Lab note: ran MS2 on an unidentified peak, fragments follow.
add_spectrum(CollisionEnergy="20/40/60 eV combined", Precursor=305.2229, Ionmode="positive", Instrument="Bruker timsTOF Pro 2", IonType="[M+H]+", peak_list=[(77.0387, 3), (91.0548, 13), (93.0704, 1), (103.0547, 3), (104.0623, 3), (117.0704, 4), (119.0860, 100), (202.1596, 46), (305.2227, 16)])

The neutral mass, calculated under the [M+H]+ assumption, is 305.2229 - 1.0073 = 304.2156 Da.
9 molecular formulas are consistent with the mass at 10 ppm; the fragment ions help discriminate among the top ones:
C11H28N8S -0.5 ppm, 1%
C18H28N2O2 +1.8 ppm, 100%
C16H33O3P -3.6 ppm, 0%
C11H25FN8O +6.9 ppm, 29%
C16H27F3N2 +9.8 ppm, 1%
The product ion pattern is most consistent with C18H28N2O2 (mass error +1.8 ppm, RDBE 6).
Subformula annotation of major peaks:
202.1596 C14H20N+, loss of C4H9NO2
119.0860 C9H11+, loss of C9H18N2O2
117.0704 C9H9+, loss of C9H20N2O2
103.0547 C8H7+, loss of C10H22N2O2
91.0548 C7H7+, loss of C11H22N2O2; benzyl/tropylium
Substructure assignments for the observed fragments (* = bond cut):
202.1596 *C1CCN(Cc2c(C)cccc2C)CC1
119.0860 *Cc1c(C)cccc1C
117.0704 *Cc1c(C)cccc1C
103.0547 *c1c(C)cccc1C
So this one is 2-({1-[(2,6-dimethylphenyl)methyl]piperidin-4-yl}(ethyl)amino)acetic acid, C18H28N2O2, with SMILES CCN(CC(=O)O)C1CCN(Cc2c(C)cccc2C)CC1.
